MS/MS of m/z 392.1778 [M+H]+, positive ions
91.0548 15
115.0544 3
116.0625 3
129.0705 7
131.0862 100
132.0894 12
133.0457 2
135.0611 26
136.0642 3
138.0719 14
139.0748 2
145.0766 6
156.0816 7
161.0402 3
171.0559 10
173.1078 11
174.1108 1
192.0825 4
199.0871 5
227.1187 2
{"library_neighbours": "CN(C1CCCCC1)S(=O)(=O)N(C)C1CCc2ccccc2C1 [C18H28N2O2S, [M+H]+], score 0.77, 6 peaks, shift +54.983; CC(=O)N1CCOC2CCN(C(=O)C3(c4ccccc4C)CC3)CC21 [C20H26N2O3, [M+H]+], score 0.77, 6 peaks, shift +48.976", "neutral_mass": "391.1696", "formula": "C23H22FN3O2", "smiles": "CN1C(=O)CC(c2nc(C3CCCc4ccccc43)no2)C1c1ccc(F)cc1", "instrument": "Bruker timsTOF Pro 2", "collision_energy": "40 eV", "ccs": "197.6"}
